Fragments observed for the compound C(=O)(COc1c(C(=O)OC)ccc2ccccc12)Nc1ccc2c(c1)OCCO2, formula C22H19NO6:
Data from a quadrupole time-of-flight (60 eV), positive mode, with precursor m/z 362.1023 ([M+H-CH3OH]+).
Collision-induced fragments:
Big peaks, >30% | 108.044, 136.039, 136.052, 137.060, 164.071
Mid-size peaks, 5-30% | 80.049, 92.050, 93.034
CCS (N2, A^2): 185.9
